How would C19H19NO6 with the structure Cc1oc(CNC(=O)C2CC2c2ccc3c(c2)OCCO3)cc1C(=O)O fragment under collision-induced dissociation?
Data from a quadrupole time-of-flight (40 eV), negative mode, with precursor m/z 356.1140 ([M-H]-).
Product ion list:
255.053	22
240.080	4
161.023	5	C9H5O3-
148.042	4	C8H6NO2-
147.043	4	C9H7O2-
135.033	5	C7H5NO2-
122.060	6	C7H8NO-
110.062	100	C6H8NO-
108.022	4	C6H4O2-
105.035	4	C7H5O-
